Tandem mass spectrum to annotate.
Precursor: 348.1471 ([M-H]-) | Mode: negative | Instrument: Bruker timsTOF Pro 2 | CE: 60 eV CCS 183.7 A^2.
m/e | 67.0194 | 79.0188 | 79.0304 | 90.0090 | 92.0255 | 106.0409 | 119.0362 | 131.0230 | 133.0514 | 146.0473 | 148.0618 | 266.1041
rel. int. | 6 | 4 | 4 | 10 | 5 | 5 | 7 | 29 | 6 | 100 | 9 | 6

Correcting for [M-H]-, the parent compound comes out at 348.1471 + 1.0073 = 349.1544 Da.
Q: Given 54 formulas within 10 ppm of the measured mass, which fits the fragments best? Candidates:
C10H21FN9O2P +1.1 ppm, 100%
C14H22F3N5S -1.2 ppm, 100%
C19H19N5O2 +1.4 ppm, 100%
C14H25FN3O4P -6.6 ppm, 100%
Candidate C19H19N5O2 preferred (+1.4 ppm, RDBE 13); candidates such as C14H22F3N5S achieve the same coverage only with more heteroatom kinds.
Interpretation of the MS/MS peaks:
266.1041 C14H12N5O-, loss of C5H6O
148.0618 C6H6N5-, loss of C13H12O2
146.0473 C6H4N5-, loss of C13H14O2
119.0362 C5H3N4-, loss of C14H15NO2
67.0194 C4H3O-, loss of C15H15N5O
Substructure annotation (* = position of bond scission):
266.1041 *OCc1cccc(CNc2ncnc3c2cnn3C)c1
148.0618 *Nc1ncnc2c1cnn2C
146.0473 *Nc1ncnc2c1cnn2C
119.0362 *c1ncnc2c1cnn2*
Assigned: N-[(3-{[(furan-2-yl)methoxy]methyl}phenyl)methyl]-1-methyl-1H-pyrazolo[3,4-d]pyrimidin-4-amine / C19H19N5O2 / Cn1ncc2c(NCc3cccc(COCc4ccco4)c3)ncnc21
